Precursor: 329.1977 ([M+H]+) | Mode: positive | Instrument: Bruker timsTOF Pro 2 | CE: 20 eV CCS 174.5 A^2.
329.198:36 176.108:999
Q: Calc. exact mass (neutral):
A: 328.1899
Q: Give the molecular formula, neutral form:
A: C18H24N4O2
Q: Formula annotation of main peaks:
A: 176.108 C11H14NO+
Q: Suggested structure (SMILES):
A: OC1CC(NCc2ccccc2N2CCOCC2)C1n1cccn1
